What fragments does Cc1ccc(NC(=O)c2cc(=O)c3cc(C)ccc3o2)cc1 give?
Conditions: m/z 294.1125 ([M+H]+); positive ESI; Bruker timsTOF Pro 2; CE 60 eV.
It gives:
peak_mz = 91.054 | rel = 1.00 | ion = C7H7+ / peak_mz = 77.039 | rel = 0.23 | ion = C6H5+ / peak_mz = 105.070 | rel = 0.20 / peak_mz = 103.055 | rel = 0.16 | ion = C8H7+ / peak_mz = 161.061 | rel = 0.15 | ion = C10H9O2+ / peak_mz = 79.054 | rel = 0.13 | ion = C6H7+ / peak_mz = 135.045 | rel = 0.10 / peak_mz = 106.065 | rel = 0.08 | ion = C7H8N+ / peak_mz = 107.050 | rel = 0.06 / peak_mz = 119.050 | rel = 0.06 | ion = C8H7O+ / peak_mz = 115.055 | rel = 0.05 | ion = C9H7+
CCS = 173.7
